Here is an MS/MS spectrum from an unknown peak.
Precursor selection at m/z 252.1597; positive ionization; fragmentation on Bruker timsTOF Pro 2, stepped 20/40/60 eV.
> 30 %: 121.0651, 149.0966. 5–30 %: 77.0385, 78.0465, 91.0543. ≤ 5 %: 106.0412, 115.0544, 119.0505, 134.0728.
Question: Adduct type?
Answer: [M+H]+
Question: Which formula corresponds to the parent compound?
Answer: C14H21NO3
Question: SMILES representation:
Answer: CCN(CC(=O)O)C(C)Cc1ccc(OC)cc1
